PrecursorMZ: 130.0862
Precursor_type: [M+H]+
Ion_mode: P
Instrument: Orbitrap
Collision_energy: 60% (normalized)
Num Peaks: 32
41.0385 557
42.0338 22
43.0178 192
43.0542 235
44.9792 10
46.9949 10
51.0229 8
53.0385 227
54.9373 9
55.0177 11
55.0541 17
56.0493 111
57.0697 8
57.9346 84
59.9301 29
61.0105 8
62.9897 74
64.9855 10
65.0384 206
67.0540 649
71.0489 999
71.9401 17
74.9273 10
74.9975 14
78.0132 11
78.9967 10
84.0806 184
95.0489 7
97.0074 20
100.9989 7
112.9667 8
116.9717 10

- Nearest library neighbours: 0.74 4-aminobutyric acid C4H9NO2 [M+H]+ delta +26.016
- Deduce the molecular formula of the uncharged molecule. C6H11NO2
- How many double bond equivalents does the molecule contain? 2
- Identify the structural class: Amino acids, peptides, and analogues
- Functional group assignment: carboxylic acid, primary amine
- Predicted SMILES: C=CC(N)CCC(=O)O
- Known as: vigabatrin
